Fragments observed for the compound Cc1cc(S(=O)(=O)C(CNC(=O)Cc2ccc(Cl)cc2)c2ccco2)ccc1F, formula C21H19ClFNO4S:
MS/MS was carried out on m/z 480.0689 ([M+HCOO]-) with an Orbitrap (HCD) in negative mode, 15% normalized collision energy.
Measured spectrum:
m/z,intensity [%],ion
41.998,37,CNO-
44.998,5,
168.021,100,
173.007,18,
253.033,25,
434.062,7,C21H18ClFNO4S-
